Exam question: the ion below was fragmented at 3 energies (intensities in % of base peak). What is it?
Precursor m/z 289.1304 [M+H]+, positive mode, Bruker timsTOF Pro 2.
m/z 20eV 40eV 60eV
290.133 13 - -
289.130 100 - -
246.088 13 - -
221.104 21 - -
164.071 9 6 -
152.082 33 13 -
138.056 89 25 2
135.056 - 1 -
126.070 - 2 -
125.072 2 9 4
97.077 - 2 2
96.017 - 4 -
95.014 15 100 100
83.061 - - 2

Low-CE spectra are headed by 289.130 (C14H17N4O3+); high-CE spectra are headed by 95.014 (C5H3O2+).
Fragment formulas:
246.088 C12H12N3O3+, 221.104 C10H13N4O2+, 152.082 C7H10N3O+, 138.056 C7H8NO2+, 95.014 C5H3O2+
Proposed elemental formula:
C14H16N4O3
Identify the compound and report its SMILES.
N1(c2nccn(C)c2=O)CCN(C(=O)c2ccco2)CC1
